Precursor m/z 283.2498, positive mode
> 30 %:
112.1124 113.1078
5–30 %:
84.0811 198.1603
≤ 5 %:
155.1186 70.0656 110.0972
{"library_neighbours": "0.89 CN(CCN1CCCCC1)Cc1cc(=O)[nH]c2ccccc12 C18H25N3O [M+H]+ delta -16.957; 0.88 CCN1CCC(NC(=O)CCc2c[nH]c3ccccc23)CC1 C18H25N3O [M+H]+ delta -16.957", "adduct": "[M+H]+", "neutral_mass": "282.2420", "candidate_formulas": "C15H30N4O (+2.0 ppm), C8H27FN10 (+7.5 ppm)", "formula": "C15H30N4O", "diagnostic_ions": "84.0811 = tetrahydropyridinium (piperidine type)", "rdbe": "3", "smiles": "C(C)(C)NC(=O)N1CCN(CCN2CCCCC2)CC1", "instrument": "Bruker timsTOF Pro 2", "collision_energy": "40 eV", "ccs": "164.2"}
